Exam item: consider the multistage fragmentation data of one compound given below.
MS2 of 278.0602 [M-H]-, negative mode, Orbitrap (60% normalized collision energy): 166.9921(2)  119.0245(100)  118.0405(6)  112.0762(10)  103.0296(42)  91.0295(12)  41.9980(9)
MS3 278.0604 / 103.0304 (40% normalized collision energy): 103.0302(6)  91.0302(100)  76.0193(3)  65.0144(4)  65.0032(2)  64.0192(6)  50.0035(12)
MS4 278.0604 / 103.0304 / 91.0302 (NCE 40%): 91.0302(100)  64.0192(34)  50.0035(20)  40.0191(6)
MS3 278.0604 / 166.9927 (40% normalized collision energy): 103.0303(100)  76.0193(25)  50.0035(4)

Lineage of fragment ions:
C12H12N3O3S-, minus C6H9NO3S gives C6H3N2-, minus C gives C5H3N2-
C12H12N3O3S-, minus C6H9NO gives C6H3N2O2S-
Molecular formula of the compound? C12H13N3O3S
Assigned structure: N#Cc1cncc(S(=O)(=O)NC(=O)C2CCCC2)c1
